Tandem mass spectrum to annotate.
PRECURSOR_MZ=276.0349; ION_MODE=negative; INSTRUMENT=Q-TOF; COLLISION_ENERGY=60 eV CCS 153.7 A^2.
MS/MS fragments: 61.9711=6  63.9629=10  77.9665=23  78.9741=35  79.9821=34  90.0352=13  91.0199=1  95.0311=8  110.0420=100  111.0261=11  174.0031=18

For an [M-H]- ion, the uncharged species has mass 276.0349 + 1.0073 = 277.0422 Da.
Accurate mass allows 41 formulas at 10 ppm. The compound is C10H12FNO5S (+0.6 ppm, 5 rings plus double bonds).
Explained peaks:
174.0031 C6H5FNO2S-, loss of C4H6O3
95.0311 C6H4F-, loss of C4H7NO5S
79.9821 H2NO2S-, loss of C10H9FO3
78.9741 HNO2S-, loss of C10H10FO3
77.9665 NO2S-, loss of C10H11FO3
63.9629 O2S-, loss of C10H11FNO3
61.9711 NOS-, loss of C10H11FO4
Fragment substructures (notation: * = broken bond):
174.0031 *NS(=O)(=O)c1ccc(F)cc1
95.0311 *c1ccc(F)cc1
79.9821 *NS(*)(=O)=O
78.9741 *NS(*)(=O)=O
Correct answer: O=S(=O)(NCC(C)(O)C(=O)O)c1ccc(F)cc1 with formula C10H12FNO5S
